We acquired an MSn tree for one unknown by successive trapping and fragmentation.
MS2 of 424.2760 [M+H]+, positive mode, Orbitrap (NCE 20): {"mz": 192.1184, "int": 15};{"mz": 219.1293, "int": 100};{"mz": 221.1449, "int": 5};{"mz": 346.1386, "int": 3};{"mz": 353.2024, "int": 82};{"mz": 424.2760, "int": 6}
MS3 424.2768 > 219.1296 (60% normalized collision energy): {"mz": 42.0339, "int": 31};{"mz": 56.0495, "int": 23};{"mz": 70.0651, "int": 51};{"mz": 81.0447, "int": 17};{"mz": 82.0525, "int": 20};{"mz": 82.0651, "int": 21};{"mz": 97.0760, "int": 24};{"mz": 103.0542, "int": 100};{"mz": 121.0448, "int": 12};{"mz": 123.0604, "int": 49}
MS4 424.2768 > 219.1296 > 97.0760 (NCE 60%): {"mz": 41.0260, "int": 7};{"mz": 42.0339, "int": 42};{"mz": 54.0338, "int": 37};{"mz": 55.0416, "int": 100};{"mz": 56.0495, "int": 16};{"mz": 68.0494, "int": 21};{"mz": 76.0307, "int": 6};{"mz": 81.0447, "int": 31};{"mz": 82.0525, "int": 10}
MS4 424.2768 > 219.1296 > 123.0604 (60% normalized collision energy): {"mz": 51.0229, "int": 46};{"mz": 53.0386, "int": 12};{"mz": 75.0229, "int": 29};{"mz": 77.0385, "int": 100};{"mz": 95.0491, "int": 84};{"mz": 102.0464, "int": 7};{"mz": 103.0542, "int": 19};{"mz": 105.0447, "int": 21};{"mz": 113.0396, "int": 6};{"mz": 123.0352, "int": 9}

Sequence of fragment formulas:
C26H35FN3O+ -(C13H19NO)-> C13H16FN2+ -(C8H7F)-> C5H9N2+
C26H35FN3O+ -(C13H19NO)-> C13H16FN2+ -(C5H8N2)-> C8H8F+
Assigned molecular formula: C26H34FN3O. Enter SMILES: CC(CN1CCN(CC(c2ccc(F)cc2)N2CCCC2)CC1)C(=O)c1ccccc1.
